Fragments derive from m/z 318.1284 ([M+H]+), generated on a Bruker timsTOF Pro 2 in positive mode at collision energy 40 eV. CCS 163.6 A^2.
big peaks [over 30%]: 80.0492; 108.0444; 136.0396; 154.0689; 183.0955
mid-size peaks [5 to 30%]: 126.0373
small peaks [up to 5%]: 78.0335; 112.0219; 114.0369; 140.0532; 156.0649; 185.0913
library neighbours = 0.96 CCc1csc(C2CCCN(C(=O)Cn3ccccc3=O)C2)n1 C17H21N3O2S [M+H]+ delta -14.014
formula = C16H19N3O2S
smiles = Cc1csc(C2CCCN(C(=O)Cn3ccccc3=O)C2)n1
